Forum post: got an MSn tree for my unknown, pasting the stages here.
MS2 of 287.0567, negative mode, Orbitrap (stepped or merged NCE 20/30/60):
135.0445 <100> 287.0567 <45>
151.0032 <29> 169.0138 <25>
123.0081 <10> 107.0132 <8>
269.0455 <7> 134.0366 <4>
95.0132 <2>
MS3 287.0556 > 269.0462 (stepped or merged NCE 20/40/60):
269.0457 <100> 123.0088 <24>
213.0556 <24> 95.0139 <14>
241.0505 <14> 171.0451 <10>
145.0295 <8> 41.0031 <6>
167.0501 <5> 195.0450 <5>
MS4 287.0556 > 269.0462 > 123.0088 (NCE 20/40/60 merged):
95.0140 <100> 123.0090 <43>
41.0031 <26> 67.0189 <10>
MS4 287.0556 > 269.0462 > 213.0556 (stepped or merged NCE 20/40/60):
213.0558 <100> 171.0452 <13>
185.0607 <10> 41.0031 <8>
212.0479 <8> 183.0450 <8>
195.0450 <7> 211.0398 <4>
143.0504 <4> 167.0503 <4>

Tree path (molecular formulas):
C15H11O6- -(H2O)-> C15H9O5- -(C9H6O2)-> C6H3O3-
C15H11O6- -(H2O)-> C15H9O5- -(C2O2)-> C13H9O3-
- Ion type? [M-H]-
- So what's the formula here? C15H12O6
- 2D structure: c1(O)c(O)ccc2c1OC(c1ccc(O)c(O)c1)CC2=O
- Identify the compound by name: Isookanin
- Note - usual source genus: Acacia
